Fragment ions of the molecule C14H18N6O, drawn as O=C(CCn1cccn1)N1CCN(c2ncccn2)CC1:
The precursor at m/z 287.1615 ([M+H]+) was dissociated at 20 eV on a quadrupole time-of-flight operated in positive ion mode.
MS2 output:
ions <- data.frame(mz_array = c(123.056, 165.114, 219.124, 287.162),
  intensity_array = c(100, 10, 87, 15),
  ion = c("C6H7N2O+", "C8H13N4+", "C11H15N4O+", "C14H19N6O+"))
Ion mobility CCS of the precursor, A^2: 168.4
